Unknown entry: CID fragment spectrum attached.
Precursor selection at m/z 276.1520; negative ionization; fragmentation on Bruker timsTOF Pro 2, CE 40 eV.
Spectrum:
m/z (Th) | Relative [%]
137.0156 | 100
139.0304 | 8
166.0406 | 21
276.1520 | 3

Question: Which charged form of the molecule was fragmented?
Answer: [M-H]-
Question: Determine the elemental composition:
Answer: C15H20FN3O
Question: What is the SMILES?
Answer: O=C(Nc1ccc(F)nc1)N1CC(C2CCCCC2)C1
